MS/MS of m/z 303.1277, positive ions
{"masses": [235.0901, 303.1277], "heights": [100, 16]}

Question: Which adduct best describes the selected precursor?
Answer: [M+H]+
Question: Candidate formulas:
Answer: C16H24Cl2O (0.0 ppm), C15H24ClO2P (+0.6 ppm), C10H21F2N2O4P (-0.9 ppm), C15H18N4OS (+1.0 ppm), C13H23N2O2PS (-4.5 ppm); 19 CHNOPSFCl formulas within 5 ppm
Question: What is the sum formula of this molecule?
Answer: C15H18N4OS
Question: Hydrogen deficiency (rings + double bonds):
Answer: 9
Question: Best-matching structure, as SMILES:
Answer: CCOc1cccc2sc(NCCCn3ccnc3)nc12
Question: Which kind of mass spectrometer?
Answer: Orbitrap ID-X
Question: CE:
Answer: 15% (normalized)
